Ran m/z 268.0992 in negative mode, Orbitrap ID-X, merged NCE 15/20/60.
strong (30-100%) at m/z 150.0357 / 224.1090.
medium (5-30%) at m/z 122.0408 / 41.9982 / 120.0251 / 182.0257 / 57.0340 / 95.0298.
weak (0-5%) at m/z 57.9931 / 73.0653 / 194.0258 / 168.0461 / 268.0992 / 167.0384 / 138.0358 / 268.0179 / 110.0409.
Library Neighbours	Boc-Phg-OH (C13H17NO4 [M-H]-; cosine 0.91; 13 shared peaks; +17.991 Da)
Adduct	[M-H]-
Neutral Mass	269.1063
Candidate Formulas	C13H16FNO4 (+0.5 ppm), C9H15N7OS (+2.2 ppm), C8H20ClN5OS (-4.6 ppm); 12 CHNOPSFCl formulas within 5 ppm
Formula	C13H16FNO4
Fragments	224.1090 C12H15FNO2-, 150.0357 C8H5FNO-, 122.0408 C7H5FN-
Smiles	CC(C)(C)OC(=O)NC(C(=O)O)c1cccc(F)c1
Name	boc-(r)-2-amino-2-(3-fluorophenyl)acetic acid
